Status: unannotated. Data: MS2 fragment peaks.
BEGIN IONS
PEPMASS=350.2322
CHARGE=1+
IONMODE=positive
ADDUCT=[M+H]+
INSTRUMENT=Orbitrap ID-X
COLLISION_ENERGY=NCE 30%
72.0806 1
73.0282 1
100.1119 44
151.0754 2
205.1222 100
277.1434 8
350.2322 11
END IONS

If [M+H]+ is correct, the neutral compound is 350.2322 - 1.0073 = 349.2249 Da.
Even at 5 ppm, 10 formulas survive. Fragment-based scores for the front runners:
C20H31NO4 -1.1 ppm, 100%
C15H32ClN5O2 +1.3 ppm, 35%
C14H32N5O3P +1.9 ppm, 35%
The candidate C20H31NO4 wins on explained fragment intensity; error -1.1 ppm, RDBE 6.
Main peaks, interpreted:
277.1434 C16H21O4+, loss of diethylamine (C4H11N)
205.1222 C13H17O2+, loss of C7H15NO2
100.1119 C6H14N+, loss of C14H18O4
Which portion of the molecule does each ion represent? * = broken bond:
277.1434 *CCOC(=O)C1(c2ccc(OC)c(OC)c2)CCCC1
205.1222 *C1(c2ccc(OC)c(OC)c2)CCCC1
100.1119 *CCN(CC)CC
So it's O(C)c1cc(C2(C(=O)OCCN(CC)CC)CCCC2)ccc1OC, which fits C20H31NO4.
